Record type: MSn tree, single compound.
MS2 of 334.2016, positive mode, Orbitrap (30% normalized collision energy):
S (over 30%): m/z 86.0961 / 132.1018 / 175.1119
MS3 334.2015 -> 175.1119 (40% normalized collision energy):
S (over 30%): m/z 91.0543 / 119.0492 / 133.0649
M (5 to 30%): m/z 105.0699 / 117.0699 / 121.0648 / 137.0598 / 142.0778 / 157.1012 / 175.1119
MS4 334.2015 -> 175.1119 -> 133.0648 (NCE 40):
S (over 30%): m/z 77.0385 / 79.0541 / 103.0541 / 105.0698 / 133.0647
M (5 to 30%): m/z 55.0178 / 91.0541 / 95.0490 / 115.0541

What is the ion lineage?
C19H28NO4+ -(C7H13NO3)-> C12H15O+ -(C3H6)-> C9H9O+
So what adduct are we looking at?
[M+H]+
Best-fit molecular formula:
C19H27NO4
What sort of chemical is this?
Carboxylic acids and derivatives
Report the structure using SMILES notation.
CC(C)CC(NC(=O)Cc1ccc2c(c1)CCC(C)(C)O2)C(=O)O
